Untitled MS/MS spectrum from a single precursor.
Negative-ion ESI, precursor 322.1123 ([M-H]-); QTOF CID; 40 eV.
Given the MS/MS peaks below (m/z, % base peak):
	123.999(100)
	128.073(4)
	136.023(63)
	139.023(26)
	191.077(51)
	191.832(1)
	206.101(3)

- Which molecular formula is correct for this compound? C16H21NO4S
- Compound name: 1-{2-[4-(methylsulfanyl)phenoxy]propanoyl}piperidine-3-carboxylic acid
- Which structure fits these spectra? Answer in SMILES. CSc1ccc(OC(C)C(=O)N2CCCC(C(=O)O)C2)cc1
